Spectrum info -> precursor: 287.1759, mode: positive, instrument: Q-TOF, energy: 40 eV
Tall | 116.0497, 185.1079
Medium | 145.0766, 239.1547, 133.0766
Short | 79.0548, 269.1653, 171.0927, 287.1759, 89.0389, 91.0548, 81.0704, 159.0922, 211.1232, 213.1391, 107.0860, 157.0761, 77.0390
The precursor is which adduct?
[M+H]+
What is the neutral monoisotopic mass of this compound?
286.1681
Candidate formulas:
C8H24FN6O2P (+1.3 ppm), C17H22N2O2 (+1.7 ppm), C14H23FN2O3 (-2.3 ppm), C7H20F2N8O2 (+3.1 ppm), C7H23FN8OS (-4.7 ppm); 15 CHNOPSFCl formulas within 10 ppm
Determine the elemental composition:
C17H22N2O2
Diagnostic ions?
91.0548 = benzyl/tropylium
What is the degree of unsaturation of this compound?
8
Functional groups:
alcohol; tertiary amine; nitrile; benzene ring; pyrrolidine
Give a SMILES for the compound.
N#Cc1ccccc1CN1CCCC1C1COCCC1O
